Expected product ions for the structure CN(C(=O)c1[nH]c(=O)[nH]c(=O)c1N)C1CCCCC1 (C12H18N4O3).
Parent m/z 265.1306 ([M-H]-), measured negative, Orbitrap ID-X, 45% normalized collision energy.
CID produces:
Peak m/z|Rel. Int.|Annotation
41.9981|100|CNO-
65.0139|9|C3HN2-
80.0248|9|C3H2N3-
81.9929|25|
83.0245|15|C3H3N2O-
109.0039|26|C4HN2O2-
126.0304|10|C4H4N3O2-
140.0459|13|C5H6N3O2-
152.0096|9|C5H2N3O3-
222.1241|43|C11H16N3O2-
265.1302|7|C12H17N4O3-
